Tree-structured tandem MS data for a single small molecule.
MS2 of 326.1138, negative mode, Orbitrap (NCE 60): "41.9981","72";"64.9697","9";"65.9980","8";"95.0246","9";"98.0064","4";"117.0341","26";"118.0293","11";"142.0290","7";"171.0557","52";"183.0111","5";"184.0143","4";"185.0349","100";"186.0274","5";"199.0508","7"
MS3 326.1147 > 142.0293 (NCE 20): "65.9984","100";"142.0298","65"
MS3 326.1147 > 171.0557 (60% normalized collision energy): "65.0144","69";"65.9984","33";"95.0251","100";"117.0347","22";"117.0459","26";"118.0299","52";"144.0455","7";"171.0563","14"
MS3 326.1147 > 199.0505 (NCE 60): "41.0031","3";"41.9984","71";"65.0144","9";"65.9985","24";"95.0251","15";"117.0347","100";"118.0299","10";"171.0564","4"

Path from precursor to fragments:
C17H16N3O4- -(C7H9NO3)-> C10H7N2O-
C17H16N3O4- -(C6H9NO2)-> C11H7N2O2-
Q: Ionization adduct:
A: [M-H]-
Q: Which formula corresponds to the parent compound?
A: C17H17N3O4
Q: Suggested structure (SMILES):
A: O=C(Cn1cnc2c(oc3ccccc32)c1=O)NC1CCOCC1
